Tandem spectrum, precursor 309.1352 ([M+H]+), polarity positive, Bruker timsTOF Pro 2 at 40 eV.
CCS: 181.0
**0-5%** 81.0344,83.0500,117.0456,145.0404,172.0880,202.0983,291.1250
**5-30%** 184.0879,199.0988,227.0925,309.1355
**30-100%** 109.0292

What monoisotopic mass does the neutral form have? 308.1273
Molecular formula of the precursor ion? C17H17N4O2+
Suggest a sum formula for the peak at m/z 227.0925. C12H11N4O+
Precursor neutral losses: H2O (water) to 291.1250
Proposed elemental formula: C17H16N4O2
Candidate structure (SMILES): c1coc(C(=O)Nc2cccc(-c3nc(C4CC4)n[nH]3)c2)c1C
